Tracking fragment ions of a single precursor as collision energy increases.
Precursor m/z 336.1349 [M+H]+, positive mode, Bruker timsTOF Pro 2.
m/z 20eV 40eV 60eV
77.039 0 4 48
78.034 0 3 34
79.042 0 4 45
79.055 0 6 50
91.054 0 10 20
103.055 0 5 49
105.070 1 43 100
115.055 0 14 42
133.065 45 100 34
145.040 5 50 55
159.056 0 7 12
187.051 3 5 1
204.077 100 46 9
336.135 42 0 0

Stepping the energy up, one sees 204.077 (C10H10N3O2+) lose its lead to 105.070 (C8H9+).
Q: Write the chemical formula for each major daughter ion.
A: 204.077 C10H10N3O2+; 159.056 C9H7N2O+; 145.040 C8H5N2O+; 133.065 C9H9O+; 115.055 C9H7+; 105.070 C8H9+; 103.055 C8H7+; 91.054 C7H7+
Q: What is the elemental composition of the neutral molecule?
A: C19H17N3O3
Q: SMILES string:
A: Cc1onc(-c2cccnc2)c1C(=O)NC1c2ccccc2CC1O
